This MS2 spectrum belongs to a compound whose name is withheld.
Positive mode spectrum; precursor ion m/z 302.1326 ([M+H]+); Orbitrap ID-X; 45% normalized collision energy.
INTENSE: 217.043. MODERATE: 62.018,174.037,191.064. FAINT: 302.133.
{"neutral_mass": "301.1249", "precursor_ion": "C16H20N3OS+", "fragments": "217.043 C11H9N2OS+; 191.064 C10H11N2S+; 174.037 C10H8NS+", "formula": "C16H19N3OS", "smiles": "O=C(NCc1cncc(-c2cccs2)c1)NC1CCCC1"}
